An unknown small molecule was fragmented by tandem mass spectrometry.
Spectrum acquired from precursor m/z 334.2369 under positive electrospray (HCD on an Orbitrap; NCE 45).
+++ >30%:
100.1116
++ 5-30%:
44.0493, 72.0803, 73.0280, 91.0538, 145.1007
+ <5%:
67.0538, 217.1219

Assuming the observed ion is [M+H]+, M is 334.2369 - 1.0073 = 333.2296 Da.
We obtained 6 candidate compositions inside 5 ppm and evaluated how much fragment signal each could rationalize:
C15H32ClN5O +0.3 ppm, 81%
C14H32N5O2P +0.8 ppm, 84%
C20H31NO3 -2.3 ppm, 100%
C13H28FN7O2 +2.3 ppm, 85%
Selected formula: C20H31NO3 (error -2.3 ppm, RDBE 6).
Working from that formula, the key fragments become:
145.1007 C11H13+, loss of C9H19NO3
100.1116 C6H14N+, loss of C14H18O3
91.0538 C7H7+, loss of C13H25NO3
73.0280 C3H5O2+, loss of C17H27NO
72.0803 C4H10N+, loss of C16H22O3
44.0493 C2H6N+, loss of C18H26O3
Pieces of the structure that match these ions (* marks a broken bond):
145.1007 *C1(c2ccccc2)CCCC1
100.1116 *CCN(CC)CC
72.0803 *N(CC)CC
Compound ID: carbetapentane; molecular formula C20H31NO3; SMILES CCN(CC)CCOCCOC(=O)C1(c2ccccc2)CCCC1
